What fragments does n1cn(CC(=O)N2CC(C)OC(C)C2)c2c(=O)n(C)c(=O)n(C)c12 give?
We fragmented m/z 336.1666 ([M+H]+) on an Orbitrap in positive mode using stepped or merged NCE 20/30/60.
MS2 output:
70.0649 : 11 <C4H8N+>
110.0962 : 7 <C7H12N+>
128.1068 : 29 <C7H14NO+>
156.1017 : 7 <C8H14NO2+>
193.0719 : 29 <C8H9N4O2+>
211.0825 : 34
221.0670 : 31 <C9H9N4O3+>
336.1663 : 100 <C15H22N5O4+>
